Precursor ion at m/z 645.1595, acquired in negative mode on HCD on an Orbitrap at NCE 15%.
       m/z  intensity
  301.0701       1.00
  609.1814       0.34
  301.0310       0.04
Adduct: [M+Cl]-
Formula: C28H34O15
Fragments: 609.1814 C28H33O15-
Neutral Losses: ClH (hydrogen chloride) to 609.1814
Groups: ketone, phenol, alcohol, methoxy, glycoside, benzene ring
Smiles: COc1ccc(C2CC(=O)c3c(O)cc(OC4OC(COC5OC(C)C(O)C(O)C5O)C(O)C(O)C4O)cc3O2)cc1O
Name: hesperidin
